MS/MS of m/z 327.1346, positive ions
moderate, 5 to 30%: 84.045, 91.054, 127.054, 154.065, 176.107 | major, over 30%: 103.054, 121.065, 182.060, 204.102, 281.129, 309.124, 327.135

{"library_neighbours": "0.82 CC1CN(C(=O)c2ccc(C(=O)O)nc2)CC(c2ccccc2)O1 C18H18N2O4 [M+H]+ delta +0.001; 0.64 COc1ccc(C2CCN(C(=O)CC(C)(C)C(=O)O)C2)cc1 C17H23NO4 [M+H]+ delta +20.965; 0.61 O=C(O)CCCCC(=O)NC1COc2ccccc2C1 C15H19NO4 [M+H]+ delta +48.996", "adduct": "[M+H]+", "candidate_formulas": "C18H18N2O4 (+2.0 ppm), C17H21F2O2P (+8.0 ppm), C15H19F5O2 (-9.8 ppm); 55 CHNOPSFCl formulas within 10 ppm", "formula": "C18H18N2O4", "precursor_ion": "C18H19N2O4+", "fragments": "309.124 C18H17N2O3+; 281.129 C17H17N2O2+; 204.102 C12H14NO2+; 121.065 C8H9O+; 103.054 C8H7+", "neutral_losses": "H2O (water) to 309.124, CH2O2 (formic acid (or H2O + CO)) to 281.129", "smiles": "CC1CN(C(=O)c2ccc(C(=O)O)nc2)C(c2ccccc2)CO1", "instrument": "Bruker timsTOF Pro 2", "collision_energy": "stepped 20/40/60 eV", "ccs": "174.3"}
